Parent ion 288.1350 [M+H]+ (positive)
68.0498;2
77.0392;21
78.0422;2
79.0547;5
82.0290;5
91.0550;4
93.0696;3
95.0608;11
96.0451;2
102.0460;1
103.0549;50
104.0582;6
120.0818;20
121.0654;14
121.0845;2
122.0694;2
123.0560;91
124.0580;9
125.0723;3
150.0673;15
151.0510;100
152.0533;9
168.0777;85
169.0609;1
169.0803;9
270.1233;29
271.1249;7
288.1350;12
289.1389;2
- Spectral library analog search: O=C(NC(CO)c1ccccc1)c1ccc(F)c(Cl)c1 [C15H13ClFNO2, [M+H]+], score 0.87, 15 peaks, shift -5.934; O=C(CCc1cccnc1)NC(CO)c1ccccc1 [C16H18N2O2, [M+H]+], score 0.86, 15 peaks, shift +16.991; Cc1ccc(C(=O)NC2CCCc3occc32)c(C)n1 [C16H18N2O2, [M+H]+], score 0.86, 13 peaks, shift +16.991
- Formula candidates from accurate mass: C15H17N3O3 (+2.5 ppm), C13H19F2N3S (+3.3 ppm), C9H19F2N3O5 (-5.4 ppm), C15H20ClF2N (+8.7 ppm); 27 CHNOPSFCl formulas within 10 ppm
- Composition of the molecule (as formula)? C15H17N3O3
- What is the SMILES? Cc1nc(C(=O)NC(CO)c2ccccc2)c(=O)[nH]c1C
- Which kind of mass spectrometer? Bruker timsTOF Pro 2
- CE: 20/40/60 eV combined
- CCS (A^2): 168.9
